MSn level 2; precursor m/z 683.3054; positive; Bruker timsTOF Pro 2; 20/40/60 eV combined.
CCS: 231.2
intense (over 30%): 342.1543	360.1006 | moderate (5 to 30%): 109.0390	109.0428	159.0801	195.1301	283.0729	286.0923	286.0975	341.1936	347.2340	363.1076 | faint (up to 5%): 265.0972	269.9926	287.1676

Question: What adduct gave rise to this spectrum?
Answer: [2M+H]+
Question: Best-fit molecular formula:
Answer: C17H19N5O3
Question: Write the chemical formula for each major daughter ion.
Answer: 342.1543 C17H20N5O3+, 286.0923 C13H12N5O3+, 109.0390 C5H5N2O+
Question: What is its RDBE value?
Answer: 11
Question: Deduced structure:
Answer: Cc1cc(C(=O)Nc2ccc(-c3noc(=O)[nH]3)cc2)nn1C(C)(C)C
